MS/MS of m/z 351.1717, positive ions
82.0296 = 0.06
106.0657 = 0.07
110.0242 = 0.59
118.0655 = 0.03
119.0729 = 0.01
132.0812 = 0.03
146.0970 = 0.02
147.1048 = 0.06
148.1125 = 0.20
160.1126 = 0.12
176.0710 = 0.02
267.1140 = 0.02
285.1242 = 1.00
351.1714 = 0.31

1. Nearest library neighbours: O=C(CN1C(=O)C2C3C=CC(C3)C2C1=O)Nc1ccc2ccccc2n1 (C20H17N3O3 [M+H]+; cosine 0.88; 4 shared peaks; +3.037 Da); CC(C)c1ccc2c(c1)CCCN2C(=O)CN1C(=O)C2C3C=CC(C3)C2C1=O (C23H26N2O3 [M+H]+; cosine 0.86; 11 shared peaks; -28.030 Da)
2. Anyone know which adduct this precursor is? [M+H-H2O]+
3. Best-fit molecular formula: C21H24N2O4
4. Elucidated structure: O=C(c1ccc(N2CCOCC2)cc1)N1CCOC(c2cccc(O)c2)C1
5. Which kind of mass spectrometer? Bruker timsTOF Pro 2
6. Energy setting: stepped 20/40/60 eV
7. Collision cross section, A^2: 179.0
